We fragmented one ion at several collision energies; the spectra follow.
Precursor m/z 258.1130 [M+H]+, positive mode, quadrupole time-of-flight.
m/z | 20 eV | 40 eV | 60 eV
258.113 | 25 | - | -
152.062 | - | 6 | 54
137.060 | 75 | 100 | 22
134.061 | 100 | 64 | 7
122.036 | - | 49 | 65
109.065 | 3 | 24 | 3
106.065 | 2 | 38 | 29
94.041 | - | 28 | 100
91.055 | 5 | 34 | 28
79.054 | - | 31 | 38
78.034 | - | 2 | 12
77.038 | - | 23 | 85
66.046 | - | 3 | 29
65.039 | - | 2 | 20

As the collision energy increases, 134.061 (C8H8NO+) gives way to 94.041 (C6H6O+) as the dominant ion.
1. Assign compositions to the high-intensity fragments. 152.062 C12H8+, 137.060 C8H9O2+, 134.061 C8H8NO+, 122.036 C7H6O2+, 109.065 C7H9O+, 106.065 C7H8N+, 94.041 C6H6O+, 91.055 C7H7+
2. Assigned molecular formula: C15H15NO3
3. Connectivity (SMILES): COc1ccccc1OCc1cccc(C(N)=O)c1
